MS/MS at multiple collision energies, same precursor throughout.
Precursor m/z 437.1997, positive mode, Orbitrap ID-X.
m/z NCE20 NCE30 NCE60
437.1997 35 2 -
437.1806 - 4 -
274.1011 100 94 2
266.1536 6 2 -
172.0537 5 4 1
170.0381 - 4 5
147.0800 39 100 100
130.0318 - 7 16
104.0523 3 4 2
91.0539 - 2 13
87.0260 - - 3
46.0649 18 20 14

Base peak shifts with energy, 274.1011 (C14H16N3OS+) first, then 147.0800 (C10H11O+) at the top of the ramp.
adduct: [M+H]+
fragments: 274.1011 C14H16N3OS+, 147.0800 C10H11O+, 91.0539 C7H7+
formula: C24H28N4O2S
smiles: CC(C)c1ccc(C(=O)NC(Cc2ccccc2)c2nnc(N3CCSCC3)o2)cc1
